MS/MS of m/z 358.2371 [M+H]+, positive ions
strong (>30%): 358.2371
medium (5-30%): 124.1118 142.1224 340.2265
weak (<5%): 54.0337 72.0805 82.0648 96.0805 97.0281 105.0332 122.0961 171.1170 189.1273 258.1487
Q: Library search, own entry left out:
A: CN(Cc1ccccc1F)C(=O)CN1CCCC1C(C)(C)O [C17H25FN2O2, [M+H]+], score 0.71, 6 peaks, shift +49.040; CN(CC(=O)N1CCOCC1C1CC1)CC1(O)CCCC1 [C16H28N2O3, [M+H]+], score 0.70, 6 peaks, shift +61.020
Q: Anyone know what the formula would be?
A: C22H31NO3
Q: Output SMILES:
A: CCN(CC)CC#CCOC(=O)C(O)(c1ccccc1)C1CCCCC1
Q: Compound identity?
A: oxybutynin
Q: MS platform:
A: Orbitrap ID-X
Q: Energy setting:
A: 20% (normalized)
